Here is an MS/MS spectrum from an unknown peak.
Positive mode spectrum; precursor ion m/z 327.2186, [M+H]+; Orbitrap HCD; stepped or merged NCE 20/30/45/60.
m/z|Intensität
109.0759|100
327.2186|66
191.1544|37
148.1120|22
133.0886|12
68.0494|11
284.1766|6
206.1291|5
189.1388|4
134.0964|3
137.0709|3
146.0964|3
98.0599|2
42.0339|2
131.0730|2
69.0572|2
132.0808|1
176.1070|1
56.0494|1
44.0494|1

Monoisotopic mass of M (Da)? 326.2107. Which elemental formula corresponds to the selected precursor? C19H27N4O+. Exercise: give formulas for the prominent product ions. 191.1544 C12H19N2+, 148.1120 C10H14N+, 109.0759 C6H9N2+. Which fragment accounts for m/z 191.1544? C12H19N2+. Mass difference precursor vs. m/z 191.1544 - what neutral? C7H8N2O. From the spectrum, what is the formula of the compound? C19H26N4O. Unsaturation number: 9. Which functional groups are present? amide, aniline nitrogen, benzene ring, piperazine, pyrazole. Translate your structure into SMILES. Cc1cccc(N2CCN(C(=O)Cc3c(C)n[nH]c3C)CC2)c1C.
